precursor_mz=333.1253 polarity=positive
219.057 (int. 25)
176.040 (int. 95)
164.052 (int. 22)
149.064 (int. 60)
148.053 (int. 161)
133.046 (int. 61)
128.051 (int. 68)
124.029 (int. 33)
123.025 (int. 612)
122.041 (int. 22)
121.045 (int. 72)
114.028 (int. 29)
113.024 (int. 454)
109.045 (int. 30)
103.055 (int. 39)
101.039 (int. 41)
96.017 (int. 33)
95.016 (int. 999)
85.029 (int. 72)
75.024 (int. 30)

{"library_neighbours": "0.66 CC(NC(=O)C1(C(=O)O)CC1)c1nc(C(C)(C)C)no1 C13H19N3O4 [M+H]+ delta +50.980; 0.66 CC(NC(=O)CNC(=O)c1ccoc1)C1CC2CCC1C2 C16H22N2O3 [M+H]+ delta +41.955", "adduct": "[M+H]+", "candidate_formulas": "C12H21ClN6OS (-1.8 ppm), C17H17FN2O4 (+2.4 ppm), C25H16O (-6.3 ppm), C12H26ClFN2OS2 (+6.4 ppm), C18H18F2N2S (+6.5 ppm); 76 CHNOPSFCl formulas within 10 ppm", "formula": "C17H17FN2O4", "smiles": "C(=O)(Nc1noc(-c2ccccc2F)c1C)C1(C(=O)OCC)CC1", "instrument": "Bruker timsTOF Pro 2", "collision_energy": "60 eV", "ccs": "176.9"}
